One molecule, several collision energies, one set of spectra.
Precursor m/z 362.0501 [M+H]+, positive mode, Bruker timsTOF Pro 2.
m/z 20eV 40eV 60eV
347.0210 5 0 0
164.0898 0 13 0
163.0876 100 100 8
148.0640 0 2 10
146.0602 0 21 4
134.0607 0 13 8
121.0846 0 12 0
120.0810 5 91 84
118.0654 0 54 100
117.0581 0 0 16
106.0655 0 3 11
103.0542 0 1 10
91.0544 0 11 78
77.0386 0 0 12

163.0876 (C9H11N2O+) is most intense at low collision energy but is overtaken by 118.0654 (C8H8N+) at high collision energy.
Label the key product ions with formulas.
163.0876 C9H11N2O+; 146.0602 C9H8NO+; 134.0607 C8H8NO+; 120.0810 C8H10N+; 118.0654 C8H8N+; 117.0581 C8H7N+; 106.0655 C7H8N+; 103.0542 C8H7+
Molecular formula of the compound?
C16H16BrN3O2
Annotation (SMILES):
c1cc(NC(=O)CNc2cccc(C(N)=O)c2C)ccc1Br
Name:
3-({[(4-bromophenyl)carbamoyl]methyl}amino)-2-methylbenzamide
